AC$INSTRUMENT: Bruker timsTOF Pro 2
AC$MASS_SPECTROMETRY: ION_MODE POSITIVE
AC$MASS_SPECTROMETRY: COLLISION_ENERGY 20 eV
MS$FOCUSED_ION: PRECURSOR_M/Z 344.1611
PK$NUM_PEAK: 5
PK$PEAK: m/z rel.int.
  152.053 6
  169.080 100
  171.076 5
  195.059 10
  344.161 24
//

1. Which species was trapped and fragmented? [M+H]+
2. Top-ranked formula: C16H23F2N3OS
3. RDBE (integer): 6
4. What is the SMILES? Cc1nc(C2CCCN2C(=O)NCC2CCC(F)(F)CC2)cs1
